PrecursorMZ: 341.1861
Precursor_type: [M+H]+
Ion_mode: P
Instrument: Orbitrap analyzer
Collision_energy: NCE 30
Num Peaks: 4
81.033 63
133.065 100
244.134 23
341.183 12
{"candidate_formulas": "C11H26FN6O3P (+0.1 ppm), C20H24N2O3 (+0.4 ppm), C10H22F2N8O3 (+1.6 ppm), C14H30Cl2N4O (-2.5 ppm), C17H25FN2O4 (-3.0 ppm); 22 CHNOPSFCl formulas within 5 ppm", "formula": "C20H24N2O3", "precursor_ion": "C20H25N2O3+", "smiles": "Cc1cc(C)cc(C(=O)N2CCCC(C(=O)NCc3ccco3)C2)c1", "name": "1-(3,5-DIMETHYLBENZOYL)-N-[(FURAN-2-YL)METHYL]PIPERIDINE-3-CARBOXAMIDE"}
